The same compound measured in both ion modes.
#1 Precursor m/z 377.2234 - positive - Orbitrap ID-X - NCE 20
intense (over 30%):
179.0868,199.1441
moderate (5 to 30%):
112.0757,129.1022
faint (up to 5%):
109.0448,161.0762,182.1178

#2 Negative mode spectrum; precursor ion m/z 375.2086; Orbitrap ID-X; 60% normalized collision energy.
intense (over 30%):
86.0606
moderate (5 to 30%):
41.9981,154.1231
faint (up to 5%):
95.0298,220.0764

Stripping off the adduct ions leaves 376.2161 from 377.2234 as [M+H]+, 376.2159 from 375.2086 as [M-H]-.
Formula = C21H29FN2O3
Fragments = from the [M-H]- precursor, 154.1231 C9H16NO-; 86.0606 C4H8NO-; 41.9981 CNO-
Smiles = CC(C)C(=O)N1CCC(C(=O)NC2(c3ccc(F)cc3)CCOCC2)CC1
